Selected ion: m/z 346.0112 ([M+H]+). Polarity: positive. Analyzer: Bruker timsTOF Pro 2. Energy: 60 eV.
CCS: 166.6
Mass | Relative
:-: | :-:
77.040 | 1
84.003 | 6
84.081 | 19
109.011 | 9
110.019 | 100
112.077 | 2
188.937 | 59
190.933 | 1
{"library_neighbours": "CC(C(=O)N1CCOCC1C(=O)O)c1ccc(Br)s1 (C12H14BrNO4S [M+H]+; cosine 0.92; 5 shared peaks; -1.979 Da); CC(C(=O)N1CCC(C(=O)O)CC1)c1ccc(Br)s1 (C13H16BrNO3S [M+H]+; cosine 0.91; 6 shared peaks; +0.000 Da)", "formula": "C13H16BrNO3S", "precursor_ion": "C13H17BrNO3S+", "fragments": "188.937 C6H6BrS+, 110.019 C6H6S+, 109.011 C6H5S+, 84.081 C5H10N+, 84.003 C4H4S+", "diagnostic_ions": "84.081 = tetrahydropyridinium (piperidine type)", "smiles": "OC(=O)C1CCCN(C(=O)C(C)c2ccc(Br)s2)C1", "name": "1-[2-(5-bromothiophen-2-yl)propanoyl]piperidine-3-carboxylic acid"}
